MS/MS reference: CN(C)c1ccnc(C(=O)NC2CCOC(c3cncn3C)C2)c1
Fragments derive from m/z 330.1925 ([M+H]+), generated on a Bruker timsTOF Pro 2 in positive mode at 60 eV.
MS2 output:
83.0496  9,
83.0611  26,
94.0655  18,
95.0606  11,
106.0526  14,
121.0765  100,
135.0921  18,
208.1078  23
CCS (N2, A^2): 185.5
